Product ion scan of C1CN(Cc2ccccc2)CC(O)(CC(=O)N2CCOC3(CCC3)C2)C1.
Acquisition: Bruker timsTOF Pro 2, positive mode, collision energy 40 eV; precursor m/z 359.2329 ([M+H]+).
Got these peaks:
91.0544 59 C7H7+
96.0810 6 C6H10N+
120.0812 3 C8H10N+
123.0680 4 C7H9NO+
186.1284 100 C13H16N+
214.1232 9 C14H16NO+
234.1492 4 C14H20NO2+
341.2227 16 C21H29N2O2+
Collision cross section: 187.4
